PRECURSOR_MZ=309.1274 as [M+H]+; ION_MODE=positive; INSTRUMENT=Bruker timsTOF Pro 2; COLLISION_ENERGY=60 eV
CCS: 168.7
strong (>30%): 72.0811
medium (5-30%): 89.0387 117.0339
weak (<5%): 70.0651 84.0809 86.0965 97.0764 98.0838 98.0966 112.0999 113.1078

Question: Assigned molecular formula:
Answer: C15H20N2O3S
Question: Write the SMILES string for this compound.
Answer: C(C)N1CCN(S(=O)(=O)c2cccc3ccoc23)C(C)C1
